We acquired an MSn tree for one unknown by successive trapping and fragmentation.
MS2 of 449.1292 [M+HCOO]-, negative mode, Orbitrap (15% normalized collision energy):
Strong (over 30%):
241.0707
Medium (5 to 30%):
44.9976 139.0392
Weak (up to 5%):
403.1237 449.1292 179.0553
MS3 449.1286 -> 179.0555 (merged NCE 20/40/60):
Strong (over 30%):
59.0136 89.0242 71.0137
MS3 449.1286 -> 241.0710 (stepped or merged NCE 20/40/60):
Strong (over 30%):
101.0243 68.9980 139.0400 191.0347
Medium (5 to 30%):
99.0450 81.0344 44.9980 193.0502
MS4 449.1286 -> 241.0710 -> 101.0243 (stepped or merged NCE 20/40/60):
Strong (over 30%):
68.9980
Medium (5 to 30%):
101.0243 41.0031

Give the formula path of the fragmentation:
C18H25O13- -(C12H14O7)-> C6H11O6-
C18H25O13- -(C7H12O7)-> C11H13O6- -(C7H8O3)-> C4H5O3-
- Empirical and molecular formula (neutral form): C17H24O11
- SMILES: C1(CO)=CC(O)C2C(C(=O)OC)=COC(OC3OC(CO)C(O)C(O)C3O)C12
- Name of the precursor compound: Feretoside
- Primary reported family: Rubiaceae
